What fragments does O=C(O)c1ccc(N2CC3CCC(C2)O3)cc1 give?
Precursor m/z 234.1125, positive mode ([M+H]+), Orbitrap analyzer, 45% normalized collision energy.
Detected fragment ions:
67.0542; 102 = C5H7+
71.0491; 141 = C4H7O+
79.0542; 181 = C6H7+
117.0574; 157 = C8H7N+
130.0652; 316 = C9H8N+
132.0809; 383 = C9H10N+
144.0809; 166 = C10H10N+
148.0395; 202 = C8H6NO2+
150.0550; 999 = C8H8NO2+
164.0708; 132 = C9H10NO2+
172.1123; 102 = C12H14N+
174.0552; 129 = C10H8NO2+
176.0708; 325 = C10H10NO2+
188.0708; 143 = C11H10NO2+
216.1021; 347 = C13H14NO2+
234.1126; 994 = C13H16NO3+
